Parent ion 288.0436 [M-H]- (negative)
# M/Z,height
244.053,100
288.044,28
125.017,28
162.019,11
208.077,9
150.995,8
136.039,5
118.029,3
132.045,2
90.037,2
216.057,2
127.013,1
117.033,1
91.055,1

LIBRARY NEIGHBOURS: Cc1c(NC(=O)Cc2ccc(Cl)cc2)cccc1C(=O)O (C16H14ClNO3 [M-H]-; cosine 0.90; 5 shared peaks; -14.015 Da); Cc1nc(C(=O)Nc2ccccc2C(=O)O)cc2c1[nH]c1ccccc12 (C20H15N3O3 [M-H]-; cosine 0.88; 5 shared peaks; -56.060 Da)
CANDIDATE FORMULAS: C7H14Cl2FN5O2 (+0.1 ppm), C15H12ClNO3 (+1.1 ppm), C16H7F4N (-2.0 ppm), C9H13ClN5O2P (+4.6 ppm); 51 CHNOPSFCl formulas within 10 ppm
FORMULA: C15H12ClNO3
NEUTRAL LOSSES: CO2 (carbon dioxide) to 244.053
NAME: 3-[2-(2-chlorophenyl)acetamido]benzoic acid
SMILES: O=C(Cc1ccccc1Cl)Nc1cccc(C(=O)O)c1
INSTRUMENT: Bruker timsTOF Pro 2
COLLISION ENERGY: stepped 20/40/60 eV
CCS: 168.9
